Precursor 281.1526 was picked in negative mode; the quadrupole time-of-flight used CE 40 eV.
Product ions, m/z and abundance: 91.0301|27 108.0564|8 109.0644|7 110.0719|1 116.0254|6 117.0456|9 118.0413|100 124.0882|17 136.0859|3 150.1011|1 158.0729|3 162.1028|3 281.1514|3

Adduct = [M-H]-
Formula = C15H18N6
Name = 6-{[3-(propan-2-yl)-5H,6H,7H,8H-[1,2,4]triazolo[4,3-a]pyridin-6-yl]amino}pyridine-3-carbonitrile
Smiles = CC(C)c1nnc2n1CC(Nc1ccc(C#N)cn1)CC2
